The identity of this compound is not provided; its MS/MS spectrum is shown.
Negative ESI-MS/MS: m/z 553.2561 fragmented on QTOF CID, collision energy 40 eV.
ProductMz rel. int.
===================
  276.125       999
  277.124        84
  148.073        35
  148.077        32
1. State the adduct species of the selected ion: [2M-H]-
2. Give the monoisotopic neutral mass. 277.1314
3. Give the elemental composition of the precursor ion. C30H37N2O8-
4. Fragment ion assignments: 276.125 C15H18NO4-, 148.077 C9H10NO-
5. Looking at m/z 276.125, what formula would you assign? C15H18NO4-
6. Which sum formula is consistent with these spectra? C15H19NO4
7. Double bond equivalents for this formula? 7
8. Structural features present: carboxylic acid, amide, alcohol, benzene ring, piperidine
9. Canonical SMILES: Cc1ccc(C(=O)N2CCC(O)(C(=O)O)CC2)c(C)c1
10. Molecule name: 1-(2,4-dimethylbenzoyl)-4-hydroxypiperidine-4-carboxylic acid
